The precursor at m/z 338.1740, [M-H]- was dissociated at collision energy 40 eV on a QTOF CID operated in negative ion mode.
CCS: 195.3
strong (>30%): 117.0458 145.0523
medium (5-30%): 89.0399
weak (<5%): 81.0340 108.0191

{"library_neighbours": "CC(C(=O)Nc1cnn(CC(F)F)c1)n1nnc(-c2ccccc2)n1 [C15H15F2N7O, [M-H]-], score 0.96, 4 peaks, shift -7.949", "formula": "C17H21N7O", "fragments": "145.0523 C7H5N4-", "smiles": "CC(C(=O)Nc1cnn(C(C)(C)C)c1)n1nnc(-c2ccccc2)n1"}
